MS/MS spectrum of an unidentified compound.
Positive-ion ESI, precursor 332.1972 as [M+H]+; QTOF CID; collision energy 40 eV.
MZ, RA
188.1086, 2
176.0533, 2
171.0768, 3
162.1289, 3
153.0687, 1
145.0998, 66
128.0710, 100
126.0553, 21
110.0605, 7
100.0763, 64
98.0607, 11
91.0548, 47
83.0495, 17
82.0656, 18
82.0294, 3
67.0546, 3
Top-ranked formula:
C18H25N3O3
Annotated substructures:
amide, urea, benzene ring
Please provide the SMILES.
NC(=O)C1CCC(CNC(=O)NC2CCCC2c2ccccc2)O1
